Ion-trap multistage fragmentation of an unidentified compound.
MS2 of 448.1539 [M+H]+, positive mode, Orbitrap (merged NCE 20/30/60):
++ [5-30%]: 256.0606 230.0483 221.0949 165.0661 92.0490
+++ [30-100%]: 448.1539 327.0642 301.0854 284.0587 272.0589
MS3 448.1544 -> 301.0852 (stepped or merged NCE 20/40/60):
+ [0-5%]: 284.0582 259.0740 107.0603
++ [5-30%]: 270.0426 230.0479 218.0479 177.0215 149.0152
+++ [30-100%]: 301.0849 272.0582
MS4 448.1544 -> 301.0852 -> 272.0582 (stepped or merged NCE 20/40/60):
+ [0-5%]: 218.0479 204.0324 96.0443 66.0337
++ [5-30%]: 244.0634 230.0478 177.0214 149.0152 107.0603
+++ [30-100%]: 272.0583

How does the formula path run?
C24H23ClN5O2+ -(C9H9NO)-> C15H14ClN4O+ -(CH3N)-> C14H11ClN3O+
- Predicted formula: C24H22ClN5O2
- Canonical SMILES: CCc1ccc(NC(=O)N2CCc3nc4cc(-c5ccccc5Cl)[nH]n4c(=O)c3C2)cc1
